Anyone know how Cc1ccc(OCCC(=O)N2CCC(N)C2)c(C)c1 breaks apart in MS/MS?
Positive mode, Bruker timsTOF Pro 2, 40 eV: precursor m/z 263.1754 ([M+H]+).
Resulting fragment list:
MAJOR: 85.040 [C3H5N2O+]; 105.070 [C8H9+]; 135.081 [C9H11O+]; 141.103 [C7H13N2O+]
MODERATE: 70.066 [C4H8N+]; 77.039 [C6H5+]; 79.055 [C6H7+]; 87.092 [C4H11N2+]; 95.061 [C5H7N2+]; 103.054 [C8H7+]; 107.086 [C8H11+]; 113.071 [C5H9N2O+]
